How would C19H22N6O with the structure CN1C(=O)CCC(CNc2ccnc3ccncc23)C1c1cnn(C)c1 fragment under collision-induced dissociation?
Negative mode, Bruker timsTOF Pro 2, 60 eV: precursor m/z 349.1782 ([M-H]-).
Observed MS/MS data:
peak_mz;Rel. Int.;annotation
117.0455;0.06;C7H5N2-
129.0445;0.15;C8H5N2-
144.0568;1.00;C8H6N3-
CCS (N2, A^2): 185.6
